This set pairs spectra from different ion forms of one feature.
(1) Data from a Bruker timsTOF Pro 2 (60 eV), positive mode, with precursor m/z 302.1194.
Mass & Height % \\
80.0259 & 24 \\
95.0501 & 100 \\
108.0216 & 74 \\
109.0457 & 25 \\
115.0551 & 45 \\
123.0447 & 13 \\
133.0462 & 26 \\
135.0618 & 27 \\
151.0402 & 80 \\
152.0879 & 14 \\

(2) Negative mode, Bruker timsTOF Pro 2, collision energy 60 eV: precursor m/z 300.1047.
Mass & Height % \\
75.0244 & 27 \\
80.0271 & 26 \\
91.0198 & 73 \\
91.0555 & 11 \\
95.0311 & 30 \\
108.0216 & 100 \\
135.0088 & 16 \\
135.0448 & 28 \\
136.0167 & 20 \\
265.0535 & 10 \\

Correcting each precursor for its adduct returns 301.1121 from 302.1194 as [M+H]+, 301.1120 from 300.1047 as [M-H]-.
Deduce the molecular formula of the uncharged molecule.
C17H16FNO3
Fragment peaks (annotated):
from the [M-H]- precursor, 135.0448 C8H7O2-, 108.0216 C6H4O2-, 95.0311 C6H4F-, 80.0271 C5H4O-, 75.0244 C6H3-
What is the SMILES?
COc1ccc(C(=O)NC2(c3cccc(F)c3)CC2)c(O)c1
What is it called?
N-[1-(3-fluorophenyl)cyclopropyl]-2-hydroxy-4-methoxybenzamide
